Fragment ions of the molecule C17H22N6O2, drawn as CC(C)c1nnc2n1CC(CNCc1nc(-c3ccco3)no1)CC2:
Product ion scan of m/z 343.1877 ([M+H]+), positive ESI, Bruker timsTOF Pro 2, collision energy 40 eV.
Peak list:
121.040 / 103
122.072 / 90
125.095 / 59
138.103 / 67
150.066 / 62
150.103 / 89
151.110 / 45
164.119 / 825
166.132 / 62
178.134 / 226
179.141 / 119
207.161 / 999
Ion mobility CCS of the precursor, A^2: 174.8
